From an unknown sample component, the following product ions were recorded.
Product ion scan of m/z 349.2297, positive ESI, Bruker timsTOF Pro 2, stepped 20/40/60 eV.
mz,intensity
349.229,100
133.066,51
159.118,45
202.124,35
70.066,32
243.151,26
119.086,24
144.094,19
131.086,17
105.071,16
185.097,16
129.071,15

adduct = [M+H]+
formula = C20H29FN2O2
smiles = Cc1cccc(C)c1C1CCCN1C(=O)NCC1(CF)CCOCC1
